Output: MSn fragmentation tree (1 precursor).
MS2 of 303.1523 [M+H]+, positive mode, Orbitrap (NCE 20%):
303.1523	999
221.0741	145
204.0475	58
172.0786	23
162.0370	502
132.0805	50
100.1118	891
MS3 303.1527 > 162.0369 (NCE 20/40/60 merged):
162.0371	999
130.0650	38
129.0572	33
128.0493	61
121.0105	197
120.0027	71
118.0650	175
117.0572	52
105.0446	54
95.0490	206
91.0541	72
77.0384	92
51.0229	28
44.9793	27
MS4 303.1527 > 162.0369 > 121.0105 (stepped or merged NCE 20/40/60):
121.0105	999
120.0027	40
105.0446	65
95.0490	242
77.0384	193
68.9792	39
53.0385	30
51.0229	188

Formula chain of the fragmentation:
C17H23N2OS+ -(C8H15NO)-> C9H8NS+ -(C2H3N)-> C7H5S+
Formula: C17H22N2OS
Smiles: c1(SCC(=O)NC2CCCCC2)cn(C)c2ccccc12
